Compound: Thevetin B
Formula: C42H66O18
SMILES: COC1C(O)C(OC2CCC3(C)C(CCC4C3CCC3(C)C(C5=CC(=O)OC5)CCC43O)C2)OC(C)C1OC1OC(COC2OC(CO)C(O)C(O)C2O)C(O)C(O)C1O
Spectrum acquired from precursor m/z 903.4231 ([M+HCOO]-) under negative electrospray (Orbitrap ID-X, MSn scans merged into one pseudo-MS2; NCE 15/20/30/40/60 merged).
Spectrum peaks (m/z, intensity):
41.003 14
43.019 12
44.998 12
55.019 27
57.034 25
59.014 100
71.014 55
73.029 20
83.014 8
85.029 96
89.024 47
95.014 8
101.024 32
113.024 27
161.045 17
179.056 8
